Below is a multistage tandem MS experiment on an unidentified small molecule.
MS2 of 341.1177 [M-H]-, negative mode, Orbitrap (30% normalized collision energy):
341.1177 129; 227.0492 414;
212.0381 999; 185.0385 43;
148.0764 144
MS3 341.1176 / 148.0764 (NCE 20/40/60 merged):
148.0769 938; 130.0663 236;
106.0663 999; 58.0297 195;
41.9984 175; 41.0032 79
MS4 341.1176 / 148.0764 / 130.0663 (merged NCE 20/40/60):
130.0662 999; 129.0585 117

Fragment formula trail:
C15H21N2O5S-, minus C6H11NO4S gives C9H10NO-, minus H2O gives C9H8N-
Formula: C15H22N2O5S
Smiles: O=C(C)Nc1cc(S(=O)(=O)NC(CC(C)C)C(=O)O)ccc1C
